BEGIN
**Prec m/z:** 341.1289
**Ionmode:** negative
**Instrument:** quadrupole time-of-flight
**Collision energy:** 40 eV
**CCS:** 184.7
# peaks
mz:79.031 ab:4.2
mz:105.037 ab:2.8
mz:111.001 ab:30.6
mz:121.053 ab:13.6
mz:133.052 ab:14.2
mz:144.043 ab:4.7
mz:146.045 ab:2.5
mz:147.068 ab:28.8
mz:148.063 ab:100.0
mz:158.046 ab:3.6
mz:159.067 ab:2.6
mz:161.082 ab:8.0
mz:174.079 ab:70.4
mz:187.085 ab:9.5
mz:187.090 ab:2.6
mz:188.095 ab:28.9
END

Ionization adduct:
[M-H]-
Deduce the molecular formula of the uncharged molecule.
C17H19ClN6
SMILES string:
CN1CCC(Nc2ncnc3c2cnn3C)C1c1ccc(Cl)cc1
